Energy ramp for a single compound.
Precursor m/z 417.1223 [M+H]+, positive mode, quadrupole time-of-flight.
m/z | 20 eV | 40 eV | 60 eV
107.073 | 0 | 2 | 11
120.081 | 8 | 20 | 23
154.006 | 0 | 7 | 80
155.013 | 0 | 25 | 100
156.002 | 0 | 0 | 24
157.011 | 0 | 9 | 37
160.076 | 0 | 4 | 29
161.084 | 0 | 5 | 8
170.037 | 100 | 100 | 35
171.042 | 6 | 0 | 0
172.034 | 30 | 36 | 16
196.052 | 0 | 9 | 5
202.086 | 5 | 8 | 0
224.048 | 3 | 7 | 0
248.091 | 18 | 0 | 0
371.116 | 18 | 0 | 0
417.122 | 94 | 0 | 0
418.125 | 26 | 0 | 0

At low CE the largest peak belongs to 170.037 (C8H9ClNO+); by high CE, 155.013 (C10H3O2+) is largest.
fragments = 371.116 C20H20ClN2O3+, 248.091 C13H14NO4+, 170.037 C8H9ClNO+, 160.076 C10H10NO+, 155.013 C10H3O2+, 154.006 C7H5ClNO+, 120.081 C8H10N+, 107.073 C7H9N+
formula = C21H21ClN2O5
smiles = COc1ccc(Cl)cc1N1CC(C(=O)NC(Cc2ccccc2)C(=O)O)CC1=O
